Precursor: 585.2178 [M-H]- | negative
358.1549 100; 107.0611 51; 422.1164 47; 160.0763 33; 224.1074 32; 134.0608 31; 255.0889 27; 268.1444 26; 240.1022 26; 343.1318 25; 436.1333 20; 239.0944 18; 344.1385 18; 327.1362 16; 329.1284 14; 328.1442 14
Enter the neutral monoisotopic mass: 586.2250
Which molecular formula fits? C32H34N4O5S
Precursor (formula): C32H33N4O5S-
In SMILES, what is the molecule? COc1ccc(-c2cccc(C(=O)N(C)C)c2)cc1S(=O)(=O)Nc1cccc(NCCNC(=O)c2cccc(C)c2)c1
What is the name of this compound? Orexin 2 Receptor Agonist
Which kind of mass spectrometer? Orbitrap ID-X
Collision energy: 60% (normalized)
